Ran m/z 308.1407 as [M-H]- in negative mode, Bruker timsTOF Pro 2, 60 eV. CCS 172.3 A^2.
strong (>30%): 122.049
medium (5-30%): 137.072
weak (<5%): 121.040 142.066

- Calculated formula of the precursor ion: C18H18N3O2-
- Main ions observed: 137.072 C7H9N2O-, 122.049 C6H6N2O-, 121.040 C6H5N2O-
- Note: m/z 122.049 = C6H6N2O-
- Which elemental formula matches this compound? C18H19N3O2
- Note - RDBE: 11
- Which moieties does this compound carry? amide, benzene ring, pyridine, indole
- Predicted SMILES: Cc1cc(=O)n(C)cc1NC(=O)CCc1c[nH]c2ccccc12
